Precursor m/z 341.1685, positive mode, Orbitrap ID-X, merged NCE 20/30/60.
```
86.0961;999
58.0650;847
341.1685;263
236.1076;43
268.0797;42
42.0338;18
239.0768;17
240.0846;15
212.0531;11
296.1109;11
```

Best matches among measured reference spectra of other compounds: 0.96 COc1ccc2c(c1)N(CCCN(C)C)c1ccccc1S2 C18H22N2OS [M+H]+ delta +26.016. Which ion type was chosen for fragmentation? [M+H]+. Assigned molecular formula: C20H24N2OS. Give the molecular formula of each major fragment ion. 268.0797 C16H14NOS+; 236.1076 C16H14NO+; 86.0961 C5H12N+; 58.0650 C3H8N+. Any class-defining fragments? 58.0650 = dimethyliminium. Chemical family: Benzothiazines / Phenothiazines. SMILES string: CCC(=O)c1ccc2c(c1)N(CCCN(C)C)c1ccccc1S2. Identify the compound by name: Propionylpromazine.
